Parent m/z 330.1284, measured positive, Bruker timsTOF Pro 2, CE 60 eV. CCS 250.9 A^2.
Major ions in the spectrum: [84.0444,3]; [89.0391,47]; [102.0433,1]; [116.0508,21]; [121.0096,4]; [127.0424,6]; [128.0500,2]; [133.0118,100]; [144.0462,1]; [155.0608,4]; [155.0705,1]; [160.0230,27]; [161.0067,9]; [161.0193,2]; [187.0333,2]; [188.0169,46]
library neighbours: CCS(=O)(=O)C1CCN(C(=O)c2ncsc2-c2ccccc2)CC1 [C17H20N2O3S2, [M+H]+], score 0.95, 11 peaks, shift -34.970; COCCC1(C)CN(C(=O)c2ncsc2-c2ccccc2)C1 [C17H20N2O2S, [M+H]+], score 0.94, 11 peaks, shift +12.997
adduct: [M+H]+
neutral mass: 329.1198
candidate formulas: C12H22F3N3S2 (+1.2 ppm), C17H19N3O2S (+4.0 ppm), C12H25FNO4PS (-4.5 ppm), C12H17F2N7S (-7.0 ppm), C18H20NO3P (+9.2 ppm); 52 CHNOPSFCl formulas within 10 ppm
formula: C17H19N3O2S
precursor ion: C17H20N3O2S+
fragments: 188.0169 C10H6NOS+, 160.0230 C9H6NS+
rdbe: 10
smiles: CC(C)N1CCC(NC(=O)c2ncsc2-c2ccccc2)C1=O
